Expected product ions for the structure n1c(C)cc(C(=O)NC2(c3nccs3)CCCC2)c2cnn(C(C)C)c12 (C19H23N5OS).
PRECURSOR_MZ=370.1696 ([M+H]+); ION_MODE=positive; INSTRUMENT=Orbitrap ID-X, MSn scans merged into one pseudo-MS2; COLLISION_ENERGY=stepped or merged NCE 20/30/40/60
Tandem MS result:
> '58.995','8'
> '67.054','28' <C5H7+>
> '80.049','4' <C5H6N+>
> '86.006','27' <C3H4NS+>
> '98.006','7' <C4H4NS+>
> '123.014','5' <C6H5NS+>
> '124.022','21' <C6H6NS+>
> '152.053','100' <C8H10NS+>
> '177.077','31' <C8H9N4O+>
> '215.129','8' <C12H15N4+>
> '219.124','4' <C11H15N4O+>
> '285.171','6' <C16H21N4O+>
